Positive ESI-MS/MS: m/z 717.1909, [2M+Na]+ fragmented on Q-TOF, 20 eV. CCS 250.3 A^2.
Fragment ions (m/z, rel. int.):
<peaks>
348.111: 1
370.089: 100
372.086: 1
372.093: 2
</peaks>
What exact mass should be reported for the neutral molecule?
347.1003
Assigned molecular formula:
C15H19F2NO4S
